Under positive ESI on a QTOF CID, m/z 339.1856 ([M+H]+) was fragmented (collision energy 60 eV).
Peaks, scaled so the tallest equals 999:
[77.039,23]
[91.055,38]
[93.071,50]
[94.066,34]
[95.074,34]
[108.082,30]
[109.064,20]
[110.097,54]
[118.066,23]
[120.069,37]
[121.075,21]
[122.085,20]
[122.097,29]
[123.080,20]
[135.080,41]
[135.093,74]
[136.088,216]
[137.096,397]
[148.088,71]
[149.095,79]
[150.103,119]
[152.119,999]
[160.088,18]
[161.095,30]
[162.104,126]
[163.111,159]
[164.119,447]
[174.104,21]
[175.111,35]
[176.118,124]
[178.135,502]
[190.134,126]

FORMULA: C16H26N4O2S
GROUPS: sulfonamide, piperazine, pyrimidine
SMILES: Cc1cc(C(C)C)nc(N2CCN(S(=O)(=O)C3(C)CC3)CC2)n1
NAME: 4-methyl-2-{4-[(1-methylcyclopropyl)sulfonyl]piperazin-1-yl}-6-(propan-2-yl)pyrimidine
